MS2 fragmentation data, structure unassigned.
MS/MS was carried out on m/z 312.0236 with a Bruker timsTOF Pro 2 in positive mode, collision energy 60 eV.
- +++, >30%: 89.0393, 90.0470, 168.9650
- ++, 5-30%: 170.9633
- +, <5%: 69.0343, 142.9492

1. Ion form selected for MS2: [M+H]+
2. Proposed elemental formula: C13H14BrNO3
3. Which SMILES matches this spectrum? O=C(O)CN(Cc1cccc(Br)c1)C(=O)C1CC1
